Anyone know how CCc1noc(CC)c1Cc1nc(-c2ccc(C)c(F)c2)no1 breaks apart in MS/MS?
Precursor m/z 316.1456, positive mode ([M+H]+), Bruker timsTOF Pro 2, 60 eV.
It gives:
> 30 %:
83.030 / 109.046 [C7H6F+]
5–30 %:
77.039 [C6H5+] / 97.046 [C6H6F+] / 149.052 [C8H6FN2+]
≤ 5 %:
80.050 [C5H6N+] / 82.066 [C5H8N+] / 89.039 [C7H5+] / 95.029 [C6H4F+] / 102.034 [C7H4N+] / 122.041 / 177.047 [C9H6FN2O+]
